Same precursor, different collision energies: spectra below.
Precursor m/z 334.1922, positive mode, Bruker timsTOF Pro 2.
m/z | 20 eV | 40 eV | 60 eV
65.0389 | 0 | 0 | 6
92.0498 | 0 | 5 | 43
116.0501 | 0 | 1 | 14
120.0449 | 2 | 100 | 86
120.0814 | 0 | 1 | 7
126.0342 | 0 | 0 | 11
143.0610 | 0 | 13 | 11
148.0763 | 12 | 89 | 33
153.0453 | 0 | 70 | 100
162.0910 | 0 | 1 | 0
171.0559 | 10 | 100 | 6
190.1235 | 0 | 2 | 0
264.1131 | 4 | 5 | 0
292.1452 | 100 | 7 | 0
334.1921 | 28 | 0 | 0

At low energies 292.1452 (C18H18N3O+) dominates the spectrum; 153.0453 (C10H5N2+) does so at high energies.
Q: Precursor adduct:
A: [M+H]+
Q: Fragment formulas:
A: 292.1452 C18H18N3O+; 171.0559 C10H7N2O+; 153.0453 C10H5N2+; 148.0763 C9H10NO+; 143.0610 C9H7N2+; 126.0342 C9H4N+; 120.0449 C7H6NO+; 116.0501 C8H6N+
Q: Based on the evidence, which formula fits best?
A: C21H23N3O
Q: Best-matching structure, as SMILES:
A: CCN(c1ccc(C(=O)N2CCc3ccc(C#N)cc32)cc1)C(C)C
